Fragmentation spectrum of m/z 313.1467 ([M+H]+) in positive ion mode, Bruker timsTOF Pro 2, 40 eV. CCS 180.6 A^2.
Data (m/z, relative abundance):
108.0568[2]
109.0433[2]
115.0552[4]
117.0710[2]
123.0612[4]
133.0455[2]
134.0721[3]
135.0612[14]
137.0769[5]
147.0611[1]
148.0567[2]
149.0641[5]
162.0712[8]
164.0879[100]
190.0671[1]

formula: C17H17FN4O
precursor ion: C17H18FN4O+
smiles: Cn1cc(-c2cc(CN3CCc4ccc(F)cc4C3)on2)cn1
